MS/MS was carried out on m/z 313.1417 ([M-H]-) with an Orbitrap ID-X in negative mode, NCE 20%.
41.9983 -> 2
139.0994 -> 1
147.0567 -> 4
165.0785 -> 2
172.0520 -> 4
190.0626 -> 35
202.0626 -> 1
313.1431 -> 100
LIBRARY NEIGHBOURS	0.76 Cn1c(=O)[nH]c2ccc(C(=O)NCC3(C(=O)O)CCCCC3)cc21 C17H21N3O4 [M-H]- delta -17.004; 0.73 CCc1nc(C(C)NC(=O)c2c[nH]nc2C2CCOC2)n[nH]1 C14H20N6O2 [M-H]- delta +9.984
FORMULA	C15H18N6O2
PRECURSOR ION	C15H17N6O2-
FRAGMENTS	190.0626 C9H8N3O2-, 172.0520 C9H6N3O-, 147.0567 C8H7N2O-
GROUPS	amide, benzene ring, imidazole
SMILES	CC(C)c1n[nH]c(CNC(=O)c2ccc3[nH]c(=O)n(C)c3c2)n1
